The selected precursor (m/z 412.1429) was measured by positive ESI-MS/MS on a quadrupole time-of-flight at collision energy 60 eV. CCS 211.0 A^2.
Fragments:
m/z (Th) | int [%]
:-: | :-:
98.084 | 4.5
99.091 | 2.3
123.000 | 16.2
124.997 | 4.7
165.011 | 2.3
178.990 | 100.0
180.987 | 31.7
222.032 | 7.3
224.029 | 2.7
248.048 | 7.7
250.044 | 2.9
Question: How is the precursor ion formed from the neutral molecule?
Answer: [M+H]+
Question: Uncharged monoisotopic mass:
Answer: 411.1350
Question: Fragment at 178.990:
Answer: C9H4ClO2+
Question: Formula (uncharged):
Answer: C22H22ClN3O3
Question: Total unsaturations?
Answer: 13
Question: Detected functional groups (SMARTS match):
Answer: amide, tertiary amine, benzene ring, piperazine, furan, aryl chloride
Question: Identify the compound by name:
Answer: 2-[4-(5-chloro-1-benzofuran-2-carbonyl)piperazin-1-yl]-N-(4-methylphenyl)acetamide
Question: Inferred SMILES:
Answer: Cc1ccc(NC(=O)CN2CCN(C(=O)c3cc4cc(Cl)ccc4o3)CC2)cc1
